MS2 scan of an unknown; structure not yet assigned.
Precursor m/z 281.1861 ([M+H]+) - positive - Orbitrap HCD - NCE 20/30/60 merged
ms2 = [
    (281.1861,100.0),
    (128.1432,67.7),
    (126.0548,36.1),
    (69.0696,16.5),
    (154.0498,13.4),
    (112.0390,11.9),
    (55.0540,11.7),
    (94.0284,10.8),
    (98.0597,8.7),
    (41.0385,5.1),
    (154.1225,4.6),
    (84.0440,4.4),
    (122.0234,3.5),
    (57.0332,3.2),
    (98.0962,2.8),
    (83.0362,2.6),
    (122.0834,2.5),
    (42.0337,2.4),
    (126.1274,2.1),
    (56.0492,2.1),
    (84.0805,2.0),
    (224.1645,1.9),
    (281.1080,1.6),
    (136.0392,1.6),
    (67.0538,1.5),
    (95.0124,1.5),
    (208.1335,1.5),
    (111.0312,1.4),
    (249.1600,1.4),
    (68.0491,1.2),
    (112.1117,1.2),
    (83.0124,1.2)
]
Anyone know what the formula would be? C15H24N2O3
Assigned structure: N1(C(=O)CCc2cc(OC)no2)CCCC(CC)CC1
